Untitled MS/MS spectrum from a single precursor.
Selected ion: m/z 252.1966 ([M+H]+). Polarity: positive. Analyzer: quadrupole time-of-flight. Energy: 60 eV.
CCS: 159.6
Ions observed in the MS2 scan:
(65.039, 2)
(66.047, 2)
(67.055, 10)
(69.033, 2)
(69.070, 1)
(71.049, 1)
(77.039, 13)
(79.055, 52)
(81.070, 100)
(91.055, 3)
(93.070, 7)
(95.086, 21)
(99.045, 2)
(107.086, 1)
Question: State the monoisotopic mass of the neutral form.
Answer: 251.1885
Question: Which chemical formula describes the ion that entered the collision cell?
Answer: C15H26NO2+
Question: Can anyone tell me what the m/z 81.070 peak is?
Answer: C6H9+
Question: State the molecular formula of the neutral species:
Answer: C15H25NO2
Question: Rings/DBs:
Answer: 4
Question: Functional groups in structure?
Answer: amide
Question: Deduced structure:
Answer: CC1(C)C2CCC1(C)C(NC(=O)C1CCOC1)C2
